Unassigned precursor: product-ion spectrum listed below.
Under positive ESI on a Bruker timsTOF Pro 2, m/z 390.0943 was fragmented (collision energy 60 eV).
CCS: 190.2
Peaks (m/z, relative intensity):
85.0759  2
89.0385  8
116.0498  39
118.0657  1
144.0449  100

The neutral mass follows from [M+H]+ as 390.0943 - 1.0073 = 389.0870 Da.
Entry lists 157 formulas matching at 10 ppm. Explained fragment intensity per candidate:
C16H13F2N7OS 0.0 ppm, 100%
C14H16FN3O9 -0.1 ppm, 100%
C18H11N7O4 -0.6 ppm, 100%
C18H19N3O3S2 +0.6 ppm, 100%
C20H18Cl2FN3 +2.2 ppm, 100%
Product-ion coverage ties C18H19N3O3S2 with C18H11N7O4; formula assigned as C18H19N3O3S2 (+0.6 ppm, RDBE 11).
Going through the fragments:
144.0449 C9H6NO+, loss of C9H14N2O2S2
116.0498 C8H6N+, loss of C10H14N2O3S2
These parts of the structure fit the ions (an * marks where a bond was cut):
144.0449 *C(=O)c1c[nH]c2ccccc12
116.0498 *c1c[nH]c2ccccc12
Which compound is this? 3-{4-[(5-methylthiophen-2-yl)sulfonyl]piperazine-1-carbonyl}-1H-indole, C18H19N3O3S2, SMILES Cc1ccc(S(=O)(=O)N2CCN(C(=O)c3c[nH]c4ccccc34)CC2)s1.
